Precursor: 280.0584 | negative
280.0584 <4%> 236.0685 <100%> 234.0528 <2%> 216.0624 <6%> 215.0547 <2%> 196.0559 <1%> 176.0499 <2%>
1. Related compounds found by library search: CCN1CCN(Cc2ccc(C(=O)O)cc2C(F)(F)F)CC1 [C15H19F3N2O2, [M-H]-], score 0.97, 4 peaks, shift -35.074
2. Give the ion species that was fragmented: [M-H]-
3. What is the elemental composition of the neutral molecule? C14H10F3NO2
4. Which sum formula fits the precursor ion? C14H9F3NO2-
5. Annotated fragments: 236.0685 C13H9F3N-; 216.0624 C13H8F2N-
6. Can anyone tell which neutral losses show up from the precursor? CO2 (carbon dioxide) to 236.0685
7. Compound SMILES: c1(C(=O)O)ccccc1Nc1cccc(C(F)(F)F)c1
8. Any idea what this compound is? flufenamic acid
9. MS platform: Orbitrap ID-X
10. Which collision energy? 30% (normalized)
